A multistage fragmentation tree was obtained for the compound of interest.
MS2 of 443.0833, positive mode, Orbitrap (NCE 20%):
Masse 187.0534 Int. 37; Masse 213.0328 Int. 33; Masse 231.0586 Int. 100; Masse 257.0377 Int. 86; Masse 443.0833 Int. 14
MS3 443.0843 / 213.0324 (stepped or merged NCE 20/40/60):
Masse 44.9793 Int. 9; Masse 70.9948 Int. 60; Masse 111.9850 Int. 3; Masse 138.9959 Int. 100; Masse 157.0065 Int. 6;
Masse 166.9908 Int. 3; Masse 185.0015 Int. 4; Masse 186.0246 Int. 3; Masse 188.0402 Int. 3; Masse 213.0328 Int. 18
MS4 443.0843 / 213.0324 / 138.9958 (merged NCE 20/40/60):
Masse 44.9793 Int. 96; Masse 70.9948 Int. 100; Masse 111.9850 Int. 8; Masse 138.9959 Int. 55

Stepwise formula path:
C20H19N4O4S2+, minus C12H10N2OS gives C8H9N2O3S+, minus C3H6O2 gives C5H3N2OS+
Question: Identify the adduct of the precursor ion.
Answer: [M+H]+
Question: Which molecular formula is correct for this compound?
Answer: C20H18N4O4S2
Question: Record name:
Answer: ethyl (2-{[(3-amino-6-methoxythieno[2,3-b]quinolin-2-yl)carbonyl]amino}-1,3-thiazol-4-yl)acetate
Question: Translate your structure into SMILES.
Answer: CCOC(=O)Cc1csc(NC(=O)c2sc3nc4ccc(OC)cc4cc3c2N)n1
